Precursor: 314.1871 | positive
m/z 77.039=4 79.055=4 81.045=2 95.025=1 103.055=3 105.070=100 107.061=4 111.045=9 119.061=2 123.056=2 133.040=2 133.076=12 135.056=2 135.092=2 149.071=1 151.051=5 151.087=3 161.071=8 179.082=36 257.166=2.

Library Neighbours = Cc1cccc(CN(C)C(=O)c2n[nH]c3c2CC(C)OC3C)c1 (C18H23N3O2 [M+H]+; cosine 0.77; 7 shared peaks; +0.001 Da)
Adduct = [M+H]+
Formula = C18H23N3O2
Groups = amide; benzene ring; imidazole
Smiles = c1ccc(C)c(CN(C)C(=O)C2CCCOC2c2ncc[nH]2)c1
Instrument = Bruker timsTOF Pro 2
Collision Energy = 40 eV
Ccs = 172.0
